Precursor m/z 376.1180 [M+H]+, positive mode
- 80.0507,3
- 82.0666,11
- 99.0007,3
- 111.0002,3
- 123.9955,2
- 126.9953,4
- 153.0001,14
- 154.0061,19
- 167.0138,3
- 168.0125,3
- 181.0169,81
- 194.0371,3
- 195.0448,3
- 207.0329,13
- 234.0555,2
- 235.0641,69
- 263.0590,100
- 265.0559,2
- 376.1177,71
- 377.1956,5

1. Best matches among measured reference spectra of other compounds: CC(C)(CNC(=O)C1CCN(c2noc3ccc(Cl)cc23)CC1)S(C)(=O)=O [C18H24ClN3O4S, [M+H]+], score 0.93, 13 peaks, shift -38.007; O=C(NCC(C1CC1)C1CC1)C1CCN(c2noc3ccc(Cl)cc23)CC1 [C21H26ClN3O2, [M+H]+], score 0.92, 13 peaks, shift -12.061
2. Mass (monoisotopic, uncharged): 375.1098
3. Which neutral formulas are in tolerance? C17H20F3NO3S (-2.3 ppm), C17H18ClN5O3 (+2.4 ppm), C23H13N5O (-3.4 ppm), C15H19F6NOS (+4.2 ppm), C13H22ClF3N3O2P (+4.5 ppm); 111 CHNOPSFCl formulas within 10 ppm
4. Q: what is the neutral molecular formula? C17H18ClN5O3
5. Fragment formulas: 263.0590 C13H12ClN2O2+, 235.0641 C12H12ClN2O+, 207.0329 C10H8ClN2O+, 181.0169 C8H6ClN2O+, 154.0061 C7H5ClNO+
6. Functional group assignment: amide; benzene ring; piperidine; aryl chloride
7. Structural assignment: CC(NC(=O)C1CCN(c2noc3ccc(Cl)cc23)CC1)c1ncon1
8. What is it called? 1-(5-chloro-1,2-benzoxazol-3-yl)-N-[1-(1,2,4-oxadiazol-3-yl)ethyl]piperidine-4-carboxamide
9. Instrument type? Bruker timsTOF Pro 2
10. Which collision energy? 20/40/60 eV combined
11. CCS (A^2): 182.8
